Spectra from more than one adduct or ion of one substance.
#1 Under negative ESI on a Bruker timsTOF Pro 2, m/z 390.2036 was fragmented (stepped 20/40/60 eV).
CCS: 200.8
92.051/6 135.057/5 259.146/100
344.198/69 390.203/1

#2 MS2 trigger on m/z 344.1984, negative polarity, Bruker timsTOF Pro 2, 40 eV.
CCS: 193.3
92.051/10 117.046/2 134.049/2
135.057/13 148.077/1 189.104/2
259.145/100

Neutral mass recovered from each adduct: 345.2054 from 390.2036 as [M+HCOO]-, 345.2057 from 344.1984 as [M-H]-.
FORMULA: C19H27N3O3
FRAGMENTS: from the [M+HCOO]- precursor, 344.198 C19H26N3O3-, 259.146 C15H19N2O2-, 135.057 C7H7N2O-, 92.051 C6H6N-
SMILES: c1ccc(NC(=O)NC(C)C)cc1C(=O)NC1(C)CCOC1C1CC1
